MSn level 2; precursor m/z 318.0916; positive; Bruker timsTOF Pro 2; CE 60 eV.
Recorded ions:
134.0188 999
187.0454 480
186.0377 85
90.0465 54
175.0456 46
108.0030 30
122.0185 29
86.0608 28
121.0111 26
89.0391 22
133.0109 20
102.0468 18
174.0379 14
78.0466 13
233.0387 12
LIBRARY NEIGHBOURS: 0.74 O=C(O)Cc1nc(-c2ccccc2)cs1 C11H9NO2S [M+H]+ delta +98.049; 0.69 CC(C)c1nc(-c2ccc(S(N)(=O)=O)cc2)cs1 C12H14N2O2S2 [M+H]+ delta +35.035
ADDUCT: [M+H]+
FORMULA: C15H15N3O3S
FRAGMENTS: 187.0454 C11H9NS+, 186.0377 C11H8NS+, 175.0456 C10H9NS+
SMILES: O=C1CCCN1CCc1nc(-c2ccc([N+](=O)[O-])cc2)cs1
NAME: 1-{2-[4-(4-nitrophenyl)-1,3-thiazol-2-yl]ethyl}pyrrolidin-2-one
